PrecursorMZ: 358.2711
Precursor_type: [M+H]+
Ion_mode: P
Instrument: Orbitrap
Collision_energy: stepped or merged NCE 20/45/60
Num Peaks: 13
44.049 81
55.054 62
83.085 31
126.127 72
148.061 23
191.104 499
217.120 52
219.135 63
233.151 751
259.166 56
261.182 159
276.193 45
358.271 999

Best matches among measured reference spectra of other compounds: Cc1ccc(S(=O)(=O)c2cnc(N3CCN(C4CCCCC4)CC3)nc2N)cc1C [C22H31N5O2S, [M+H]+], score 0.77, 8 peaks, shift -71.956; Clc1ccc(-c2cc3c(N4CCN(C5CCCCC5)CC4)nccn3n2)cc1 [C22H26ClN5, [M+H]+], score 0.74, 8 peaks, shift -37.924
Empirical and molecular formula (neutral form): C19H31N7
Write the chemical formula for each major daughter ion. 261.182 C13H21N6+, 233.151 C11H17N6+, 191.104 C8H11N6+, 126.127 C8H16N+, 44.049 C2H6N+
DBE: 8
Functional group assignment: tertiary amine; piperazine; pyrazole; pyrimidine
Which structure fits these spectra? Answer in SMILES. n1c(N2CCN(C3CCCCC3)CC2)nc2c(cnn2C)c1NC(C)C
Q: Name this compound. 6-(4-CYCLOHEXYLPIPERAZIN-1-YL)-1-METHYL-N-(PROPAN-2-YL)-1H-PYRAZOLO[3,4-D]PYRIMIDIN-4-AMINE
